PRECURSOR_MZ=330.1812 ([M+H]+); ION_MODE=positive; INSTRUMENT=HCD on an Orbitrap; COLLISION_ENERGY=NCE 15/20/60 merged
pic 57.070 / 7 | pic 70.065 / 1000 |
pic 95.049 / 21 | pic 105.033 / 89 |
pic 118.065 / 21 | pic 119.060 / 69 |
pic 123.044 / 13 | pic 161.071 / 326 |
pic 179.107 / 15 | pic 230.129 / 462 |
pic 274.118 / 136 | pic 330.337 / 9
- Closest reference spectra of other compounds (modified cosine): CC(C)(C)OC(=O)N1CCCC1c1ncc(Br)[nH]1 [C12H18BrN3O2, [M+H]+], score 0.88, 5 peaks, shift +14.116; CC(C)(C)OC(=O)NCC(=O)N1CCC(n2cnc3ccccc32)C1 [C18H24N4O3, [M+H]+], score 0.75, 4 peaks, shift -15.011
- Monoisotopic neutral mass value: 329.1739
- What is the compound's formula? C18H23N3O3
- Substructure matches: carbamate, benzene ring, pyrrolidine
- Inferred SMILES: CC(C)(C)OC(=O)N1CCCC1Cc1nnc(-c2ccccc2)o1
